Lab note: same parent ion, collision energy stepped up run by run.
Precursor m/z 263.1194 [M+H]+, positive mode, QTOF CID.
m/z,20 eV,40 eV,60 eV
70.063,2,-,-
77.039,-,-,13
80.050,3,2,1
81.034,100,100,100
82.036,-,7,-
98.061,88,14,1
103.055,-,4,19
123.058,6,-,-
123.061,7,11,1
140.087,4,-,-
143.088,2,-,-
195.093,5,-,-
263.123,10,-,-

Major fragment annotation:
123.061 C8H8F+, 98.061 C5H8NO+, 81.034 C5H5O+, 77.039 C6H5+
Formula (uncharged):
C14H15FN2O2
Structure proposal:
O=C(NCCc1ccccc1F)NCc1ccco1
